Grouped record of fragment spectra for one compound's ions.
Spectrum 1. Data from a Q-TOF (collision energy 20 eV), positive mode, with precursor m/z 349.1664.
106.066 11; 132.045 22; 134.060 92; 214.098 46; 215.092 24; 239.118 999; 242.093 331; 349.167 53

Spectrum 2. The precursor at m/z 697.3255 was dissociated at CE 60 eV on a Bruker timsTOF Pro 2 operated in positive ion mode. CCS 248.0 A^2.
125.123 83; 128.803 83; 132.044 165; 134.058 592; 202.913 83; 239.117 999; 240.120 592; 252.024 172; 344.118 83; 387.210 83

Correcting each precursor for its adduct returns 348.1591 from 349.1664 as [M+H]+, 348.1591 from 697.3255 as [2M+H]+.
Q: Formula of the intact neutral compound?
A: C20H20N4O2
Q: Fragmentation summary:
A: from the [2M+H]+ precursor, 239.117 C15H15N2O+; 134.058 C8H8NO+; 132.044 C8H6NO+
Q: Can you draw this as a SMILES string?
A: c1(CNc2cccc(C(=O)N(C)c3ccccc3)c2)noc(C2CC2)n1
